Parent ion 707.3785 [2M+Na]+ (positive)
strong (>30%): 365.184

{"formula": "C20H26N2O3", "rdbe": "9", "instrument": "Bruker timsTOF Pro 2", "collision_energy": "40 eV", "ccs": "266.1"}
